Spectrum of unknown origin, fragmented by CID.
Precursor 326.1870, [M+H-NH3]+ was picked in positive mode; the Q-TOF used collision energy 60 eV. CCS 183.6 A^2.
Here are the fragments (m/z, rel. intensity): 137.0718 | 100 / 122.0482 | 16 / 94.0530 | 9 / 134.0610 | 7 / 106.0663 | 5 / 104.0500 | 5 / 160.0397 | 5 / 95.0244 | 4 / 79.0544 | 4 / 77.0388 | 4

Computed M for [M+H-NH3]+: 326.1870 + 16.0193 = 342.2063
35 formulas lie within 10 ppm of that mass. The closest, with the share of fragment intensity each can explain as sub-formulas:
C16H27FN4O3 -1.3 ppm, 97%
C19H26N4O2 +2.0 ppm, 100%
C14H27ClN8 +4.5 ppm, 100%
C12H23FN10O +6.5 ppm, 100%
C16H30N4O2S -7.8 ppm, 97%
Equally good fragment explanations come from C19H26N4O2 and C14H27ClN8. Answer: C19H26N4O2, with +2.0 ppm error and RDBE 9.
What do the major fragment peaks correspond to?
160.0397 C9H6NO2+, loss of C10H18N2
137.0718 C7H9N2O+, loss of C12H15NO
134.0610 C8H8NO+, loss of C11H16N2O
106.0663 C7H8N+, loss of C12H16N2O2
104.0500 C7H6N+, loss of C12H18N2O2
Verdict: Cc1cccc(NC(=O)c2cc(C(C)C)n(C(C)(C)C)n2)c1C(N)=O (formula C19H26N4O2).
